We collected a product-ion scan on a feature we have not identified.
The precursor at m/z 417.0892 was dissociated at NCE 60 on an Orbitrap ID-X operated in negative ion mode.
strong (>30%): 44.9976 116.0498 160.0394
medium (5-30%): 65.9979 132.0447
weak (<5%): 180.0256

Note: [M+HCOO]- assumed; M = 417.0892 - 44.9982 = 372.0910 Da.
Elemental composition C19H14F2N2O4 (-3.1 ppm, RDBE 13), picked from 75 formulas within 5 ppm.
Candidate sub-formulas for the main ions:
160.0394 C9H6NO2-, loss of C11H9F2NO4
132.0447 C8H6NO-, loss of C12H9F2NO5
116.0498 C8H6N-, loss of C12H9F2NO6
65.9979 C3NO-, loss of C17H15F2NO5
44.9976 CHO2-, loss of C19H14F2N2O4
Substructure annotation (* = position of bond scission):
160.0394 *C(=O)CNC(=O)c1ccccc1
132.0447 *CNC(=O)c1ccccc1
65.9979 *c1cc(*)on1
The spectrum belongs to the C19H14F2N2O4 compound O=C(CNC(=O)c1ccccc1)OCc1cc(-c2ccc(F)cc2F)on1.
